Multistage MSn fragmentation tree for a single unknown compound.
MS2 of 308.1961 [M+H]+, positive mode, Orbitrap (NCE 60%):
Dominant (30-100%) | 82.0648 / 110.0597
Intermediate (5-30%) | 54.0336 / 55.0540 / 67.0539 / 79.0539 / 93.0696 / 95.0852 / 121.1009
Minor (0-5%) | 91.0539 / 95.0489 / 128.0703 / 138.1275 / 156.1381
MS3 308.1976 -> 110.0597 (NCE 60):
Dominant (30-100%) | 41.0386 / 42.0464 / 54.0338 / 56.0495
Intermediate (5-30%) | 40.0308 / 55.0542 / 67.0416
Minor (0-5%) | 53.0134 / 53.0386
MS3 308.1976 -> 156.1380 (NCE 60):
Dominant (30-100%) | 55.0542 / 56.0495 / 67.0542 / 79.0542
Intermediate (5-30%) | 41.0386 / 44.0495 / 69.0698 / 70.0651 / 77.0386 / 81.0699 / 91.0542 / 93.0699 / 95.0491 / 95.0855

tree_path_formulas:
C16H26N3O3+ -(C10H18N2O2)-> C6H8NO+
C16H26N3O3+ -(C7H8N2O2)-> C9H18NO+
- Which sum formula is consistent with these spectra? C16H25N3O3
- SMILES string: CCc1nc(CNC(=O)NC2CCOC23CCCCC3)co1
